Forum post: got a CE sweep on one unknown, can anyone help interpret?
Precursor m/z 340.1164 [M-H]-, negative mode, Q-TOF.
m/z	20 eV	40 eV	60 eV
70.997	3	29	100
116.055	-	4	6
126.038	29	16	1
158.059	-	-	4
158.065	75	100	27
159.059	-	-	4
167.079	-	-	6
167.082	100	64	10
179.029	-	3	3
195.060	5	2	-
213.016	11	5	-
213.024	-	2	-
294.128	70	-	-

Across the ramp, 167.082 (C8H11N2O2-) is the base peak at the low end and 70.997 (C3H3S-) at the high end.
- Identify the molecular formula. C15H23N3O2S2
- What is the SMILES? CCc1nc(C)c(C(=O)N2CSCC2C(=O)NC(C)CC)s1
